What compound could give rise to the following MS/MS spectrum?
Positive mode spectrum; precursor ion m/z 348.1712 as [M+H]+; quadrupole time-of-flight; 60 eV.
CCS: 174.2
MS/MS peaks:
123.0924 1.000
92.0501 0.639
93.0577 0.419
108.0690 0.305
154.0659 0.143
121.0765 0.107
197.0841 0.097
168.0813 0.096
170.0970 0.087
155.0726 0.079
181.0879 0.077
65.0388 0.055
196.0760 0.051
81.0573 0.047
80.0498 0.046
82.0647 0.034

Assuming [M+H]+, what neutral mass results? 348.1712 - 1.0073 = 347.1639 Da.
Of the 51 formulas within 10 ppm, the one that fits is C21H21N3O2 (+1.6 ppm, RDBE 13).
Going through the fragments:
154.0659 C11H8N+, loss of C10H14N2O2
123.0924 C7H11N2+, loss of C14H11NO2
108.0690 C6H8N2+, loss of C15H14NO2
93.0577 C6H7N+, loss of C15H15N2O2
92.0501 C6H6N+, loss of C15H16N2O2
Which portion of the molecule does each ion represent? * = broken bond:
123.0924 *N(C)c1cccc(C)n1
Record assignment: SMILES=c1(C)cccc(N(C)C(=O)Cc2cccc(OCc3cccnc3)c2)n1; formula=C21H21N3O2
